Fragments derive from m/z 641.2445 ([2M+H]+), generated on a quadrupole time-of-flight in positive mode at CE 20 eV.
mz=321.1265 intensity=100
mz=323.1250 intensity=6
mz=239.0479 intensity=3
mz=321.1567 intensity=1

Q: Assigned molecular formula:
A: C16H20N2O3S
Q: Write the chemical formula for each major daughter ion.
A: 321.1265 C16H21N2O3S+
Q: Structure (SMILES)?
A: Cc1nonc1CS(=O)(=O)c1ccc(C2CCCCC2)cc1
Q: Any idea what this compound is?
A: 3-[(4-cyclohexylbenzenesulfonyl)methyl]-4-methyl-1,2,5-oxadiazole
